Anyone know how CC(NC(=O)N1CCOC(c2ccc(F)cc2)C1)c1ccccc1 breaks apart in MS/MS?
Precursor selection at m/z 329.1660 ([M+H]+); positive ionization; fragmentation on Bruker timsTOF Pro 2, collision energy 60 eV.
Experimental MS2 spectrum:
**BIG PEAKS** 103.055,105.071,109.046 [C7H6F+]
**MID-SIZE PEAKS** 77.040,79.056,91.055,101.040,118.066,122.049,127.055 [C7H8FO+],135.049 [C8H6FN+],136.057 [C8H7FN+],137.064 [C8H8FN+],138.072 [C8H9FN+],146.053 [C10H7F+],148.057 [C9H7FN+]
Collision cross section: 181.2
